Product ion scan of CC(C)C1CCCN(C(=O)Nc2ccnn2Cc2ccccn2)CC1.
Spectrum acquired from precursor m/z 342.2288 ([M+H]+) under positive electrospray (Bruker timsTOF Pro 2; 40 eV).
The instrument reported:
{"mass_to_charge": [92.051,142.160,168.139,201.078],
 "int": [0.478,0.168,0.025,1.000]}
